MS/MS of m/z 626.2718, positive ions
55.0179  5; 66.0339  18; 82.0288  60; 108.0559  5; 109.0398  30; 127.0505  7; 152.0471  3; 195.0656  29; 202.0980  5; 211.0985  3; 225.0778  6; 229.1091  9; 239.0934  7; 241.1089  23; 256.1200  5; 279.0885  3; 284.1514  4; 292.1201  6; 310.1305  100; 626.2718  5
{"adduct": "[M+H]+", "candidate_formulas": "C33H35N7O6 (-0.6 ppm), C26H46ClFN5O5PS (+2.5 ppm), C44H35NO3 (+4.5 ppm); 281 CHNOPSFCl formulas within 5 ppm", "formula": "C33H35N7O6", "precursor_ion": "C33H36N7O6+", "smiles": "C=CC(=O)Nc1cc(Nc2ncc(C(=O)Nc3cc(NC(=O)c4cc(OC)c(OC)c(OC)c4)ccc3C)c(NC)n2)ccc1C", "name": "CHMFL-BMX-078", "instrument": "Orbitrap ID-X, MSn scans merged into one pseudo-MS2", "collision_energy": "NCE 20/30/40/45/60 merged"}
